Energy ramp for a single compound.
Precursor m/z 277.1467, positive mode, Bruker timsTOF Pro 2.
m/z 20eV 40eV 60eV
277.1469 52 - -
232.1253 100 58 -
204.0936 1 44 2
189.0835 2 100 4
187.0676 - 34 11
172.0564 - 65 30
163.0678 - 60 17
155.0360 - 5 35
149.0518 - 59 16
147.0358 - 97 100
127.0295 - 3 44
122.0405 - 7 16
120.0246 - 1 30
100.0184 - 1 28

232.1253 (C13H15FN3+) rules the low-energy spectrum, and 147.0358 (C8H4FN2+) rules the high-energy one.
Which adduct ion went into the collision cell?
[M+H]+
Product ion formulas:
232.1253 C13H15FN3+, 204.0936 C11H11FN3+, 189.0835 C11H10FN2+, 187.0676 C11H8FN2+, 172.0564 C11H7FN+, 163.0678 C9H8FN2+, 149.0518 C8H6FN2+, 147.0358 C8H4FN2+
Which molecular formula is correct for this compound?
C14H17FN4O
Putative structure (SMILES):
N#Cc1c(F)cccc1N1CCCN(CC(N)=O)CC1
